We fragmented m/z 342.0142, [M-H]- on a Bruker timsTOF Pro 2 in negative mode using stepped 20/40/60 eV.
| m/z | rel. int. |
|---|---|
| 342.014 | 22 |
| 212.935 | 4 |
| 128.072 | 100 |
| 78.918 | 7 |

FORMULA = C14H15BrFNO3
PRECURSOR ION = C14H14BrFNO3-
SMILES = CC1(C(=O)O)CCN(C(=O)Cc2ccc(F)c(Br)c2)C1
